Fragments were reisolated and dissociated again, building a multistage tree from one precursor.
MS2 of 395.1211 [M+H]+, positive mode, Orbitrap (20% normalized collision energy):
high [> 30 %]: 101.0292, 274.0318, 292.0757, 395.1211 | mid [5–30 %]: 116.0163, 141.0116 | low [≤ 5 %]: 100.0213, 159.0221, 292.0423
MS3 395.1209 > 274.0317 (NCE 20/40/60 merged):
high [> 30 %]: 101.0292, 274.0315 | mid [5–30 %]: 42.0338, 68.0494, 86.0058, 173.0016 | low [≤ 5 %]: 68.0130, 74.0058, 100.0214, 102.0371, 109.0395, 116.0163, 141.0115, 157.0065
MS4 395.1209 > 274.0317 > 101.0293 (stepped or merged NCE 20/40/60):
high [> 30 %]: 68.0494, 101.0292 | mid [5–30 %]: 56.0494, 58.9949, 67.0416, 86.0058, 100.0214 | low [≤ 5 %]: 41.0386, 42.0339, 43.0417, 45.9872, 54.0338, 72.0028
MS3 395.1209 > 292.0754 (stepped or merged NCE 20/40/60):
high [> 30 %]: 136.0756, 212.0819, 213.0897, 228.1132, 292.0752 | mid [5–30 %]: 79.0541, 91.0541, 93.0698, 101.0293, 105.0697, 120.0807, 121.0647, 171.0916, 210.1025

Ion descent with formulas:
C17H23N4O3S2+ -(C8H11N)-> C9H12N3O3S2+ -(C5H5N2O3S)-> C4H7NS+
C17H23N4O3S2+ -(C4H9NS)-> C13H14N3O3S+
Formula:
C17H22N4O3S2
Candidate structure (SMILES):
Cc1cc(C)cc(NC(=O)c2cn(C)nc2S(=O)(=O)N2CCSCC2)c1
What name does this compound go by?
N-(3,5-DIMETHYLPHENYL)-1-METHYL-3-(THIOMORPHOLINE-4-SULFONYL)-1H-PYRAZOLE-4-CARBOXAMIDE
